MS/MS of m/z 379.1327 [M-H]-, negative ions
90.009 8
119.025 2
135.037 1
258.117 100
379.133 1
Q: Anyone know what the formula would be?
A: C19H17FN6O2
Q: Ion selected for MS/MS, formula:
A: C19H16FN6O2-
Q: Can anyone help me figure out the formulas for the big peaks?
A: 258.117 C13H13FN5-; 90.009 C4N3-
Q: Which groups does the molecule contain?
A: amide; nitrile; benzene ring; pyridine; pyrazole; aryl fluoride
Q: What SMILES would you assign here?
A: N(CCCc1nn(-c2ccc(F)cc2)c(N)c1C#N)C(=O)c1ncccc1O
Q: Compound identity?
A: N-{3-[5-amino-4-cyano-1-(4-fluorophenyl)-1H-pyrazol-3-yl]propyl}-3-hydroxypyridine-2-carboxamide
Q: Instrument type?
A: Bruker timsTOF Pro 2
Q: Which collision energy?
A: 40 eV
Q: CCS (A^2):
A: 184.4
